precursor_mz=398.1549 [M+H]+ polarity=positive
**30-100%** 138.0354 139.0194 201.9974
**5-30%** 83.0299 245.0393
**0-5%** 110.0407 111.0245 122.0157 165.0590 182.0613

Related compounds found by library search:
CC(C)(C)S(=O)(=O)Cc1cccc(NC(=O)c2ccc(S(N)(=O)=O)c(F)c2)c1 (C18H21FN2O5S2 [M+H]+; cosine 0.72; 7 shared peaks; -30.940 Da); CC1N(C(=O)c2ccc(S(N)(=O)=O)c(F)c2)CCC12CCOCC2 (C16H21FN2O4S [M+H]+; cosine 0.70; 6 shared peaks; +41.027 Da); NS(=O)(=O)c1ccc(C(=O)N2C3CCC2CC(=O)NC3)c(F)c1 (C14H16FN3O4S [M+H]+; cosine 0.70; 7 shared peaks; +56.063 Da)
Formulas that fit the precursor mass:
C18H24FN3O4S (+1.2 ppm), C15H29Cl2N5OS (+1.6 ppm), C15H24N7O2PS (+6.7 ppm), C14H17F6N7 (+6.7 ppm); 118 CHNOPSFCl formulas within 10 ppm
Elemental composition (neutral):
C18H24FN3O4S
Which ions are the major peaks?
245.0393 C9H10FN2O3S+, 201.9974 C7H5FNO3S+, 138.0354 C7H5FNO+, 110.0407 C6H5FN+
Anyone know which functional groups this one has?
amide, lactam, sulfonamide, benzene ring, piperazine, aryl fluoride
Translate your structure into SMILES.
NS(=O)(=O)c1ccc(C(=O)N2CCNC(=O)C2CC2CCCCC2)c(F)c1
Identity:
4-[2-(cyclohexylmethyl)-3-oxopiperazine-1-carbonyl]-3-fluorobenzene-1-sulfonamide
Which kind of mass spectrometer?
Bruker timsTOF Pro 2
Energy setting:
60 eV
CCS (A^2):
199.6
